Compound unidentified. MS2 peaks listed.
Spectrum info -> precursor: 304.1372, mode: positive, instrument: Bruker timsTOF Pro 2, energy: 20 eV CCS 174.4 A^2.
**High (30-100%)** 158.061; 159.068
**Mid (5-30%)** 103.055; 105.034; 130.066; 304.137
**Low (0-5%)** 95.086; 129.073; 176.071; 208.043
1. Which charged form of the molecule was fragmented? [M+H]+
2. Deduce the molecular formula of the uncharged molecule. C17H21NO2S
3. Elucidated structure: C1CCCCC1CS(=O)Cc1coc(-c2ccccc2)n1
4. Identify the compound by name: 4-(cyclohexylmethanesulfinylmethyl)-2-phenyl-1,3-oxazole
